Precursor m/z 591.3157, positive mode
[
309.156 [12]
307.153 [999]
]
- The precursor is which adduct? [2M+Na]+
- Mass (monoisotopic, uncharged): 284.1637
- Determine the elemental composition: C16H20N4O
- MS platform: Bruker timsTOF Pro 2
- Which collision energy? 40 eV
- Collision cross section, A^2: 238.9
